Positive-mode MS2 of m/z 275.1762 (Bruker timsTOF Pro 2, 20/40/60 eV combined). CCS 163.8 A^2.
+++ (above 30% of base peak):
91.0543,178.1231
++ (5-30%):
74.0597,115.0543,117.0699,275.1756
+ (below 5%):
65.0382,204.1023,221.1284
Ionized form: [M+H]+. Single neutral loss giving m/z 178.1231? C5H7NO. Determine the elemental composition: C16H22N2O2. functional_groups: urea, benzene ring, morpholine. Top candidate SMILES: c1(CC2CN(C(=O)NC(C)C=C)CCO2)ccccc1.
